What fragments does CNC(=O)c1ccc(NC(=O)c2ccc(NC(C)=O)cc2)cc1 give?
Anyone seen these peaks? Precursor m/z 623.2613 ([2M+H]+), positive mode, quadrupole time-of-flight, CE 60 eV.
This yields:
strong (>30%): 120.0445 [C7H6NO+] 162.0555 [C9H8NO2+] 281.0918 [C16H13N2O3+]
medium (5-30%): 121.0284
weak (<5%): 270.1223 [C15H16N3O2+]
CCS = 206.9
